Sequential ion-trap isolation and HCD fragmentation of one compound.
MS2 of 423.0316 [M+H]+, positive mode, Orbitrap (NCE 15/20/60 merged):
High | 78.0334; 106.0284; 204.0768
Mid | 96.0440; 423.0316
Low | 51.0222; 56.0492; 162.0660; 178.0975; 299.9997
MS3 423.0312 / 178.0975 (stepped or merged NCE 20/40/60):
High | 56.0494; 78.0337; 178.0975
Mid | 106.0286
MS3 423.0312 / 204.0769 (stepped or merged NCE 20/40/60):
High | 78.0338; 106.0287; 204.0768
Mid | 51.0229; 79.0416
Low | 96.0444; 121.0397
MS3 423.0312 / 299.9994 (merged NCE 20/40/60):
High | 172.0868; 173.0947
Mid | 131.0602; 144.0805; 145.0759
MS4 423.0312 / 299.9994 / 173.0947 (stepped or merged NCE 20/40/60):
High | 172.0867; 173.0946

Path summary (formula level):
C16H16IN4O2+, minus C7H4INO gives C9H12N3O+
C16H16IN4O2+, minus C6H6IN gives C10H10N3O2+
C16H16IN4O2+, minus C6H5NO2 gives C10H11IN3+, minus I gives C10H11N3+
- So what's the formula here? C16H15IN4O2
- Propose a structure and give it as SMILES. CC(CC(=O)Nc1ccc(I)cc1)=NNC(=O)c1cccnc1
